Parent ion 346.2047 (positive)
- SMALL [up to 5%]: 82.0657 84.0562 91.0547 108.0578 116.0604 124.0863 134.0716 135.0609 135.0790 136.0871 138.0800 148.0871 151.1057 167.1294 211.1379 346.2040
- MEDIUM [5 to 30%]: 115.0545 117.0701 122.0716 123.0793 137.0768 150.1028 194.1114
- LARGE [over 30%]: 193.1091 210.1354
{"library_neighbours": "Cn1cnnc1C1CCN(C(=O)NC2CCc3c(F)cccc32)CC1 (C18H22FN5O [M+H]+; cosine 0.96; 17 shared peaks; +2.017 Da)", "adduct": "[M+H]+", "formula": "C18H24FN5O", "fragments": "210.1354 C9H16N5O+, 193.1091 C9H13N4O+, 137.0768 C9H10F+", "diagnostic_ions": "91.0547 = benzyl/tropylium", "name": "N-[1-(3-fluoro-4-methylphenyl)ethyl]-4-(4-methyl-4H-1,2,4-triazol-3-yl)piperidine-1-carboxamide", "smiles": "Cc1ccc(C(C)NC(=O)N2CCC(c3nncn3C)CC2)cc1F", "instrument": "Bruker timsTOF Pro 2", "collision_energy": "20/40/60 eV combined", "ccs": "176.0"}
